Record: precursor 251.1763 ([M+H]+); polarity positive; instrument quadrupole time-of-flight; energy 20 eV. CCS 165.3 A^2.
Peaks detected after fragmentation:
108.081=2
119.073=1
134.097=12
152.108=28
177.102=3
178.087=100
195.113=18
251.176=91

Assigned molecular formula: C14H22N2O2. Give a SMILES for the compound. CCC(C)NC(=O)c1ccc(NCCO)c(C)c1.
